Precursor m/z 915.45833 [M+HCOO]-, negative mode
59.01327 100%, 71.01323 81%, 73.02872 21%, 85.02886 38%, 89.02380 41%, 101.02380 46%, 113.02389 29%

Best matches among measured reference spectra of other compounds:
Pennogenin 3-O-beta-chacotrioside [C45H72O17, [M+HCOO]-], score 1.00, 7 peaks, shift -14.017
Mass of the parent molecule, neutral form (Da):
870.4613
Molecular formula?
C44H70O17
Which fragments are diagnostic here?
113.02389 = hexuronic-acid or hexose ring fragment, 59.01327 = acetate or sugar cross-ring ion
Class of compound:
Lipids and lipid-like molecules > Steroids and steroid derivatives
Predicted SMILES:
CC1CCC2(OC1)OC1CC3C4CC=C5CC(OC6OC(CO)C(OC7OCC(O)C(O)C7O)C(O)C6OC6OC(C)C(O)C(O)C6O)CCC5(C)C4CCC3(C)C1(O)C2C
Which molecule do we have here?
17-Hydroxy sprengerinin C
Instrument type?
Orbitrap ID-X
Collision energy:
merged NCE 15/20/60
